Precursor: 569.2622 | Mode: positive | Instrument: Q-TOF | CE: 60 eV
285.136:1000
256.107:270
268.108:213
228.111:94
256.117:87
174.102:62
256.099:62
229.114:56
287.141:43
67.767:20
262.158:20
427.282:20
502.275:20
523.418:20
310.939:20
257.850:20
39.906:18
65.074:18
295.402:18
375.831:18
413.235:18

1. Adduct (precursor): [2M+H]+
2. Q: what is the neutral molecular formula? C15H16N4O2
3. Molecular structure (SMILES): C1NC(=O)CC1C(=O)Nc1cccc(-c2nccn2C)c1
